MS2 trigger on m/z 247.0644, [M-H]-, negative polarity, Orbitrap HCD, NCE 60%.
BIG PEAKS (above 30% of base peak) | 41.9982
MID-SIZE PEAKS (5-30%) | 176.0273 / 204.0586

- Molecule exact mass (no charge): 248.0716
- What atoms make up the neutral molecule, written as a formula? C13H13ClN2O
- Report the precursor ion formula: C13H12ClN2O-
- Notable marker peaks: 41.9982 = cyanate
- Which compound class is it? Carbazoles
- Groups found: amide; benzene ring; indole; aryl chloride
- Translate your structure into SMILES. NC(=O)C1CCCc2c1[nH]c1ccc(Cl)cc21
